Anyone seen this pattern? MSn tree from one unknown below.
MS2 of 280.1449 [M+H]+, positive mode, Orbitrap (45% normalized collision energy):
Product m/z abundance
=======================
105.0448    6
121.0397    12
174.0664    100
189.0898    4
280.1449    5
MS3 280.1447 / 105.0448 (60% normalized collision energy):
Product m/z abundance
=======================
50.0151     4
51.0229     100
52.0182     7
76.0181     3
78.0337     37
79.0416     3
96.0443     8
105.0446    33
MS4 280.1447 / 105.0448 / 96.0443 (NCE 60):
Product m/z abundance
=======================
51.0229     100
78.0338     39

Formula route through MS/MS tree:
C17H18N3O+, minus C11H13NO gives C6H5N2+
1. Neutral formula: C17H17N3O
2. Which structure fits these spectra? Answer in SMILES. C(C)C(Cc1ccccc1)c1nc(-c2cccnc2)no1
